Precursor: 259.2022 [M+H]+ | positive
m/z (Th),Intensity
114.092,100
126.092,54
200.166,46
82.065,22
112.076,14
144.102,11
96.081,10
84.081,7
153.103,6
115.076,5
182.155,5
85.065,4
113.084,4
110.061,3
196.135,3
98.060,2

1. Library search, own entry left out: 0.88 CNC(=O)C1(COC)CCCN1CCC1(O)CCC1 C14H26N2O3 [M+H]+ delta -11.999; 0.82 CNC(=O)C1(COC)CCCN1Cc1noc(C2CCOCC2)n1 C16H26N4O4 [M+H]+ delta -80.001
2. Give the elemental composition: C13H26N2O3
3. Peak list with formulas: 200.166 C11H22NO2+; 126.092 C7H12NO+; 114.092 C6H12NO+; 112.076 C6H10NO+; 82.065 C5H8N+
4. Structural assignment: OC(C)(C)CCN1CCCC1(COC)C(=O)NC
5. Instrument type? Bruker timsTOF Pro 2
6. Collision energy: 40 eV
7. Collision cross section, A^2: 158.2
